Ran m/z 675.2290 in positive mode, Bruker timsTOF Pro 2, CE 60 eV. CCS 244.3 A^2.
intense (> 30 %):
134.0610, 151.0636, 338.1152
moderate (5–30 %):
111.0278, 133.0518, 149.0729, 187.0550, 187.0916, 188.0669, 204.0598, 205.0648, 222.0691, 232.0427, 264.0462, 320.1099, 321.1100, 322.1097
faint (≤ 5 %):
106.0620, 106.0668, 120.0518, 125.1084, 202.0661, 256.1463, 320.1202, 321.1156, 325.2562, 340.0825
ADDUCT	[2M+H]+
FORMULA	C15H19N3O4S
SMILES	Cc1c(NS(=O)(=O)c2cn(CC(C)C)cn2)cccc1C(=O)O
